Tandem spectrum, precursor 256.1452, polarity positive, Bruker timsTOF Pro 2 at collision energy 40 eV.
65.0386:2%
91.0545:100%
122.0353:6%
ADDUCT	[M+H]+
NEUTRAL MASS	255.1372
CANDIDATE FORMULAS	C12H18FN3O2 (-1.5 ppm), C15H17N3O (+3.0 ppm), C10H23FNO3P (-8.0 ppm); 11 CHNOPSFCl formulas within 10 ppm
FORMULA	C15H17N3O
PRECURSOR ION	C15H18N3O+
DIAGNOSTIC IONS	91.0545 = benzyl/tropylium
SMILES	CC(C)CNc1oc(Cc2ccccc2)nc1C#N
